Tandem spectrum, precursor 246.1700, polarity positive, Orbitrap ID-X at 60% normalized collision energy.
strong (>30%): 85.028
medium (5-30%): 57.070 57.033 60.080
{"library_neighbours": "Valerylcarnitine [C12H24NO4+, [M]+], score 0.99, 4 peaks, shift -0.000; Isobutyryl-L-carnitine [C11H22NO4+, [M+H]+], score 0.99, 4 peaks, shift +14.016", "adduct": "[M]+", "formula": "C12H24NO4+", "fragments": "85.028 C4H5O2+, 60.080 C3H10N+, 57.070 C4H9+, 57.033 C3H5O+", "class": "Organonitrogen compounds / Quaternary ammonium salts", "np_class": "Fatty acids > Fatty esters", "groups": "carboxylic acid, ester, quaternary ammonium", "smiles": "CC(C)CC(=O)OC(CC(=O)O)C[N+](C)(C)C", "name": "isovaleryl-l-carnitine"}
